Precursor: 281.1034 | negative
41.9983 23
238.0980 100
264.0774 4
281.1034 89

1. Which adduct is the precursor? [M-H]-
2. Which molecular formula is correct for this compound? C15H14N4O2
3. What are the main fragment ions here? 264.0774 C15H10N3O2-; 238.0980 C14H12N3O-; 41.9983 CNO-
4. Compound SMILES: CC(=C1C(=O)Nc2ccc(NC(N)=O)cc21)c1ccc[nH]1
5. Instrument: Orbitrap ID-X
6. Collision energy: NCE 20%
